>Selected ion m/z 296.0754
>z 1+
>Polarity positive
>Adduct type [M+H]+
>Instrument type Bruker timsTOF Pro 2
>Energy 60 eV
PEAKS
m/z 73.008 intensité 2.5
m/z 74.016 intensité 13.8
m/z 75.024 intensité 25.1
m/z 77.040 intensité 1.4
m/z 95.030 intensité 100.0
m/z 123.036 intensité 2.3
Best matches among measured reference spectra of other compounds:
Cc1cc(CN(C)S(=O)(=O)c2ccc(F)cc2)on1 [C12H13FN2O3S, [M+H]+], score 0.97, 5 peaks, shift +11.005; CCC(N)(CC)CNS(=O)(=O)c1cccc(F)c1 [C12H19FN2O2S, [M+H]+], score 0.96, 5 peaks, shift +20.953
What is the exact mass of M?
295.0678
Formula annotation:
C14H14FNO3S
Can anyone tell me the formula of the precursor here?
C14H15FNO3S+
For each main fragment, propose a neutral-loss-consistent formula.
95.030 C6H4F+
Inferred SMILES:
O=S(=O)(NCCOc1ccccc1)c1cccc(F)c1
